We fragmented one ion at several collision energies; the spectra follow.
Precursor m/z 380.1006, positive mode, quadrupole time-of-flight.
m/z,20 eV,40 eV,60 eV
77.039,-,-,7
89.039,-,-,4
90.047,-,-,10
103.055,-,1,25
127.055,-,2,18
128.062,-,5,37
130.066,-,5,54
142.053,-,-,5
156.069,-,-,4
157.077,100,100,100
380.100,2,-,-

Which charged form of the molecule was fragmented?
[M+H]+
Interpreted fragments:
157.077 C10H9N2+
Top-ranked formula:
C19H17N5S2
What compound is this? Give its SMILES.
c1csc(-c2nnc(SCc3ccc(-n4cccn4)cc3)n2C2CC2)c1
